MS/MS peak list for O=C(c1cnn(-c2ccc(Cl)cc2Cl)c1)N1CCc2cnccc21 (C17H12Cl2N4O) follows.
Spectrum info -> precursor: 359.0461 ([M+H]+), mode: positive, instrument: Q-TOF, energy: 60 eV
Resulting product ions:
108.984;0.07
121.077;0.40
144.961;0.36
147.997;0.24
149.003;0.12
156.961;0.23
171.972;0.76
172.970;0.18
175.006;0.20
176.014;1.00
177.012;0.12
182.977;0.09
183.972;0.74
196.967;0.10
204.009;0.39
210.983;0.24
211.967;0.19
212.965;0.09
238.978;0.73
